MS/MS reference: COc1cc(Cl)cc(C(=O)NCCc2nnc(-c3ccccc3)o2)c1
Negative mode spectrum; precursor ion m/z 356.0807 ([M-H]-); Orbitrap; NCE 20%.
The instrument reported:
184.0164;999 [C8H7ClNO2-] 159.0558;189 [C9H7N2O-] 41.9981;89 [CNO-]
